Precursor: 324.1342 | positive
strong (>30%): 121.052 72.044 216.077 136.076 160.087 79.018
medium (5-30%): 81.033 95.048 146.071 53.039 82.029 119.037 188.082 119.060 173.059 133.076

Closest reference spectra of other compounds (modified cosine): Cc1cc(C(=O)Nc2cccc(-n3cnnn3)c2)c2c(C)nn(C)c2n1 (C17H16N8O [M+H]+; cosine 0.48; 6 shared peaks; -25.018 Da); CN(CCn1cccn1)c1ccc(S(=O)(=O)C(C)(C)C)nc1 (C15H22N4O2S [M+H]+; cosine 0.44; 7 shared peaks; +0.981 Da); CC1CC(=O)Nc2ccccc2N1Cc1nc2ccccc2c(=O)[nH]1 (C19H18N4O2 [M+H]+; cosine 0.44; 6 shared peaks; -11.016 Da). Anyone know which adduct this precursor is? [M+H]+. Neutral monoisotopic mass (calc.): 323.1270. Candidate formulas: C18H17N3O3 (-0.2 ppm), C12H22ClF4NO2 (-1.8 ppm), C13H18ClN7O (+2.4 ppm), C12H18N7O2P (+3.0 ppm), C13H26ClN3S2 (+3.9 ppm); 21 CHNOPSFCl formulas within 5 ppm. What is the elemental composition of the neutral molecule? C18H17N3O3. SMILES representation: C(Oc1ccccc1C)c1ccc(-c2nc(C#N)c(N(C)C)o2)o1. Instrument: Orbitrap ID-X. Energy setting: NCE 60%.
